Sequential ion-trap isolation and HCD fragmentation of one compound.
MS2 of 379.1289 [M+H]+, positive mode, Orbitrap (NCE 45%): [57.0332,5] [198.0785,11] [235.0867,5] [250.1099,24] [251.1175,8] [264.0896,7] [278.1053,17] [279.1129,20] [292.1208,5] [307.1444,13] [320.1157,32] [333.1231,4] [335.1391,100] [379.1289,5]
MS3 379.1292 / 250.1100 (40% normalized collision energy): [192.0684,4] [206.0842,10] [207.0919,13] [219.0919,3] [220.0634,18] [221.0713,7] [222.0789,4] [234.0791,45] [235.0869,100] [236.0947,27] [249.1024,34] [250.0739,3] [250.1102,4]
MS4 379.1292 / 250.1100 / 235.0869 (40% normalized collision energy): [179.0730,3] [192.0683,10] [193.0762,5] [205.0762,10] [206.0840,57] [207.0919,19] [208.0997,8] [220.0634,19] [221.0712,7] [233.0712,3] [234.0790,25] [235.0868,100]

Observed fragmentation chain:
C21H19N2O5+, minus C5H5O4 gives C16H14N2O+, minus CH3 gives C15H11N2O+
Formula: C21H18N2O5
Np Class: Alkaloids > Tryptophan alkaloids
Name: 9-Methoxycamptothecin
Smiles: CCC1(O)C(=O)OCc2c1cc1n(c2=O)Cc2cc3c(OC)cccc3nc2-1
Main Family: Icacinaceae
